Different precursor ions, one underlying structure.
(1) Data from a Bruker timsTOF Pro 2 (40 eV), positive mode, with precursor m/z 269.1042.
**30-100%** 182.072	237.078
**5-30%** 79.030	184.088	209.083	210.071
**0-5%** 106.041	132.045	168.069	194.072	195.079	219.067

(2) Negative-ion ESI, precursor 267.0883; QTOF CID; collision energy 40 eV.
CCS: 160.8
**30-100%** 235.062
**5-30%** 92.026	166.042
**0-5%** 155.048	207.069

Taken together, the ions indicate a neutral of 268.0969 from 269.1042 as [M+H]+; 268.0956 from 267.0883 as [M-H]-.
{"formula": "C14H12N4O2", "fragments": "from the [M+H]+ precursor, 237.078 C13H9N4O+; 209.083 C12H9N4+", "smiles": "COC(=O)Nc1c(-c2ccccc2)nc2ncccn12", "name": "methyl N-{2-phenylimidazo[1,2-a]pyrimidin-3-yl}carbamate"}
